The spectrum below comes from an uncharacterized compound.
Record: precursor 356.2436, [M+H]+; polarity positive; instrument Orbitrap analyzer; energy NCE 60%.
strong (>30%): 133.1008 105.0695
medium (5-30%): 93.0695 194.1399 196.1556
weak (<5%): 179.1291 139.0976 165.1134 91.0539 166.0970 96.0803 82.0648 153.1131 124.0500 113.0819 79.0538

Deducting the [M+H]+ adduct from the precursor gives 356.2436 - 1.0073 = 355.2363 Da.
A 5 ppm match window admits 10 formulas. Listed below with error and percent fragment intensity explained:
C15H29F4N5 +1.2 ppm, 1%
C20H37NS2 -1.2 ppm, 88%
C19H33NO5 +1.3 ppm, 88%
C20H29N5O -2.5 ppm, 100%
C12H31ClFN9 -3.3 ppm, 1%
Result: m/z 194.1399 explained (C9H16N5+, C20H29N5O); not explained (C20H37NS2).
With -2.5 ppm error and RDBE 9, C20H29N5O fits the fragments better than the alternatives.
Going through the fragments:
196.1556 C9H18N5+, loss of C11H12O
194.1399 C9H16N5+, loss of C11H14O
179.1291 C9H15N4+, loss of C11H15NO
133.1008 C10H13+, loss of C10H17N5O
93.0695 C7H9+, loss of C13H21N5O
Fragments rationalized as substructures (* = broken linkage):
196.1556 *N1CCC(c2nc(N(C)C)n[nH]2)CC1
194.1399 *N1CCC(c2nc(N(C)C)n[nH]2)CC1
179.1291 *CCC(CC*)c1nc(N(C)C)n[nH]1
133.1008 *C(C)(C)c1ccc(C)cc1
Solution: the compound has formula C20H29N5O and SMILES Cc1ccc(C(C)(C)C(=O)N2CCC(c3nc(N(C)C)n[nH]3)CC2)cc1.
Similar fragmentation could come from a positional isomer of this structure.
